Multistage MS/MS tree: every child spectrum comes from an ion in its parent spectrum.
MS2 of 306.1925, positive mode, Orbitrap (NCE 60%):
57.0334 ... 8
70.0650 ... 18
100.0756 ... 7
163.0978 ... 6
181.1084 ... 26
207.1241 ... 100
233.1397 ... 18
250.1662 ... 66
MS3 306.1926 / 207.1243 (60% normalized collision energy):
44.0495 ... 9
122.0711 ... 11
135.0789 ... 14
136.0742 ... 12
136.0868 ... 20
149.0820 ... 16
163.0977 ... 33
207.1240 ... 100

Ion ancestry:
C15H24N5O2+, minus C5H9NO gives C10H15N4O+
Ion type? [M+H]+. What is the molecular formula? C15H23N5O2. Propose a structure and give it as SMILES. CCC(=O)N1CCN(c2cc(N3CCOCC3)cnn2)CC1.
